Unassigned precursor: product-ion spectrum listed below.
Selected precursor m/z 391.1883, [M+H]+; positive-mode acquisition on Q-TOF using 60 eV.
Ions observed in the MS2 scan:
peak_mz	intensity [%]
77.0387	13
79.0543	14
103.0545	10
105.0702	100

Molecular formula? C21H22N6O2. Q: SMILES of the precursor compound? Cc1ccc(CN2C(=O)CCC2C(=O)NCc2nnnn2-c2ccccc2)cc1.
